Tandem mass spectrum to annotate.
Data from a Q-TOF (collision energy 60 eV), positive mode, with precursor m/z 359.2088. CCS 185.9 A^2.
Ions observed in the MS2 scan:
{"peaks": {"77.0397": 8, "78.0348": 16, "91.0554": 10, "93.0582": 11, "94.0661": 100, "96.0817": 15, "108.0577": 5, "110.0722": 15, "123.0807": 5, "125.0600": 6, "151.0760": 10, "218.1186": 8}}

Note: [M+H]+ assumed; M = 359.2088 - 1.0073 = 358.2015 Da.
Neutral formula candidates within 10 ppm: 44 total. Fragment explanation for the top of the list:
C16H27FN4O4 -0.3 ppm, 100%
C12H26N10OS +1.0 ppm, 100%
C19H26N4O3 +2.9 ppm, 100%
C14H27ClN8O +5.3 ppm, 100%
Tied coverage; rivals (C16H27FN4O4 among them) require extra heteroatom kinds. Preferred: C19H26N4O3, +2.9 ppm, RDBE 9.
Fragments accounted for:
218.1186 C13H16NO2+, loss of C6H11N3O
151.0760 C9H11O2+, loss of C10H16N4O
110.0722 C5H8N3+, loss of C14H19NO3
96.0817 C6H10N+, loss of C13H17N3O3
94.0661 C6H8N+, loss of C13H19N3O3
93.0582 C6H7N+, loss of C13H20N3O3
91.0554 C7H7+, loss of C12H20N4O3
78.0348 C5H4N+, loss of C14H23N3O3
77.0397 C6H5+, loss of C13H22N4O3; phenyl
Which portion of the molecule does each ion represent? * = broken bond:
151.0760 *CCOc1cccc(OC)c1
110.0722 *c1nc(C2CC2)n[nH]1
77.0397 *c1cccc(*)c1
The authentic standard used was 3-cyclopropyl-5-[(2S,4R)-4-methoxy-1-[2-(3-methoxyphenoxy)ethyl]pyrrolidin-2-yl]-1H-1,2,4-triazole, C19H26N4O3, SMILES COc1cccc(OCCN2CC(OC)CC2c2nc(C3CC3)n[nH]2)c1.
